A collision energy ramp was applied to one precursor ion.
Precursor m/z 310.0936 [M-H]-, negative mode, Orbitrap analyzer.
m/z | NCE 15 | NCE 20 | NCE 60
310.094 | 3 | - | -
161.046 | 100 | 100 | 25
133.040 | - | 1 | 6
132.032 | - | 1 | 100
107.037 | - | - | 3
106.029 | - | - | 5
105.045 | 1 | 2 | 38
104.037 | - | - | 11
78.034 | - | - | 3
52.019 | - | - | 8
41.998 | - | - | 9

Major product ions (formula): 105.045 C6H5N2-, 104.037 C6H4N2-. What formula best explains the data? C15H13N5O3. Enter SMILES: [nH]1nnc(=O)c2cc(NC(=O)Nc3ccc(OC)cc3)ccc12.
